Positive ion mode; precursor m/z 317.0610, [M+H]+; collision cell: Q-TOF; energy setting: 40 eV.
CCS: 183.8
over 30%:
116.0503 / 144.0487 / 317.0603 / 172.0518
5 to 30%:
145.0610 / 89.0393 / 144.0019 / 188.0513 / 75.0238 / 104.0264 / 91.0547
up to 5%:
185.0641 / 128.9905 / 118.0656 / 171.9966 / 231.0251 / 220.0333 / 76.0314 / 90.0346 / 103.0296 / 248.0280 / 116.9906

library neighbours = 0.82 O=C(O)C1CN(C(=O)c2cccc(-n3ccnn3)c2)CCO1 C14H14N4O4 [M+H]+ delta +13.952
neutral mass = 316.0527
formula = C15H10ClFN4O
fragments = 231.0251 C13H7ClFN+, 185.0641 C12H8FN+, 171.9966 C7H4ClFNO+, 144.0019 C6H4ClFN+, 128.9905 C6H3ClF+
smiles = O=C(Nc1cc(F)cc(Cl)c1)c1cccc(-n2ccnn2)c1
name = N-(3-chloro-5-fluorophenyl)-3-(1H-1,2,3-triazol-1-yl)benzamide
